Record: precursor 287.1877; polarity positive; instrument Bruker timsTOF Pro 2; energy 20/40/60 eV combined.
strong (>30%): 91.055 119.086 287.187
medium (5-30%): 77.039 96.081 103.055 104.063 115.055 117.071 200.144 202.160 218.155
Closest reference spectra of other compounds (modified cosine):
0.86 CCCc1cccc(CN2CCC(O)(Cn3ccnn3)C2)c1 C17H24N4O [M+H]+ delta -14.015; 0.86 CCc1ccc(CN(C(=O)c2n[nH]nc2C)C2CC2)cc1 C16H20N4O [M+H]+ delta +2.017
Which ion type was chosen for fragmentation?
[M+H]+
Formula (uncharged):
C16H22N4O
Annotate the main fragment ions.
218.155 C14H20NO+; 202.160 C14H20N+; 119.086 C9H11+; 117.071 C9H9+; 91.055 C7H7+
Which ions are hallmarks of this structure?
91.055 = benzyl/tropylium; 77.039 = phenyl
Groups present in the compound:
alcohol, tertiary amine, benzene ring, pyrrolidine
Annotation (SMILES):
n1(CC2(O)CCN(CCc3ccc(C)cc3)C2)ccnn1
Name:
1-[2-(4-methylphenyl)ethyl]-3-[(1H-1,2,3-triazol-1-yl)methyl]pyrrolidin-3-ol
